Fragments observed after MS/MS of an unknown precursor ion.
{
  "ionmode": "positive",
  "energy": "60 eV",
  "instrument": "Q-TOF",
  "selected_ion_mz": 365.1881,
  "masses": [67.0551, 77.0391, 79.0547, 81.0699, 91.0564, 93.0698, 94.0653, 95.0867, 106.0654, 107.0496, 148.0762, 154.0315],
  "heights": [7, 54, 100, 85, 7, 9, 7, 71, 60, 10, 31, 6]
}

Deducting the [M+H]+ adduct from the precursor gives 365.1881 - 1.0073 = 364.1808 Da.
How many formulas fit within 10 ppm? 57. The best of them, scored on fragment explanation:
C16H26F2N2O5 -0.4 ppm, 84%
C19H28N2O3S -3.4 ppm, 84%
C15H24N8OS +4.0 ppm, 84%
Although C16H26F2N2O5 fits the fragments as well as C19H28N2O3S does, the formula is C19H28N2O3S (-3.4 ppm, RDBE 7).
The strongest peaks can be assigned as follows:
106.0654 C7H8N+, loss of C12H21NO3S
95.0867 C7H11+, loss of C12H18N2O3S
81.0699 C6H9+, loss of C13H20N2O3S
79.0547 C6H7+, loss of C13H22N2O3S
77.0391 C6H5+, loss of C13H24N2O3S; phenyl
Q: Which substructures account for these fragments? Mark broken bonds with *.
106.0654 *Nc1cc(*)ccc1C
81.0699 *C1CCC(*)(C)C1
79.0547 *C1CCC(*)(C)C1
The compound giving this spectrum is N-[2-methyl-5-({1,3,3-trimethylbicyclo[2.2.1]heptan-2-yl}sulfamoyl)phenyl]acetamide, C19H28N2O3S, SMILES S(=O)(=O)(NC1C2(C)CCC(C2)C1(C)C)c1ccc(C)c(NC(C)=O)c1.
